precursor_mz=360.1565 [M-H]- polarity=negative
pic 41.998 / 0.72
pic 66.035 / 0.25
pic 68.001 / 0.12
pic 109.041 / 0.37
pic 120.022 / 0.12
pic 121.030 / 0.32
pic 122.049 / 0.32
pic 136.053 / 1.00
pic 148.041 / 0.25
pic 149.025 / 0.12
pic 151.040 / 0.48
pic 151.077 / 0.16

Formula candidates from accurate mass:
C18H23N3O5 (0.0 ppm), C11H20F5N7O (-3.2 ppm), C13H23F4N3O4 (+3.6 ppm); 32 CHNOPSFCl formulas within 5 ppm
Molecular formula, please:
C18H23N3O5
Suggested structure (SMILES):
COc1cc(OC)cc(C(C(=O)O)N2CCCC(c3nc(C)no3)C2)c1
Instrument:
Orbitrap ID-X
Which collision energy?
NCE 60%
